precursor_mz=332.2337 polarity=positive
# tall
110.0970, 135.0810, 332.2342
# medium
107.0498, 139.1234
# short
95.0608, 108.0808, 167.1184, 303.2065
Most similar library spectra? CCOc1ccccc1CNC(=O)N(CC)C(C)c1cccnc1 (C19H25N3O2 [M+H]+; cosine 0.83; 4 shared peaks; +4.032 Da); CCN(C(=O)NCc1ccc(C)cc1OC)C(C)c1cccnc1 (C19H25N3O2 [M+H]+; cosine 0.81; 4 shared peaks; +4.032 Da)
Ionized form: [M+H]+
How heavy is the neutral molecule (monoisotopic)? 331.2260
Which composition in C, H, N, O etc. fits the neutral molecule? C19H29N3O2
Structural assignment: CCOc1ccc(CN(C)C(=O)CNC2CCNC23CCC3)cc1
Assigned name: 2-({5-azaspiro[3.4]octan-8-yl}amino)-N-[(4-ethoxyphenyl)methyl]-N-methylacetamide
Instrument: Bruker timsTOF Pro 2
Which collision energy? 20 eV
Collision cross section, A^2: 184.6
